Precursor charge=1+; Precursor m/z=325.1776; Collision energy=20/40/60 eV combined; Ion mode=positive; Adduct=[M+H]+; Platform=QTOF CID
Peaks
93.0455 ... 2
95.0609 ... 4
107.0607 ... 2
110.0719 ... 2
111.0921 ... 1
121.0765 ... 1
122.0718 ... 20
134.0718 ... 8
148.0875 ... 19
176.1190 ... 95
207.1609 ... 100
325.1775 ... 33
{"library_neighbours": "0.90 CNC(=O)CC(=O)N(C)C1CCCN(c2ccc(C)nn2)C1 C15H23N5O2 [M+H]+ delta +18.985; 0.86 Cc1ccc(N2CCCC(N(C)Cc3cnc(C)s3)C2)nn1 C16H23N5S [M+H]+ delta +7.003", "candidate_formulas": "C17H20N6O (+1.4 ppm), C16H33ClS2 (-2.8 ppm), C14H24N6OS (-9.0 ppm); 35 CHNOPSFCl formulas within 10 ppm", "formula": "C17H20N6O", "fragments": "207.1609 C11H19N4+, 176.1190 C10H14N3+, 148.0875 C8H10N3+, 134.0718 C7H8N3+, 122.0718 C6H8N3+", "smiles": "Cc1ccc(N2CCCC(N(C)C(=O)c3cc(C#N)c[nH]3)C2)nn1"}
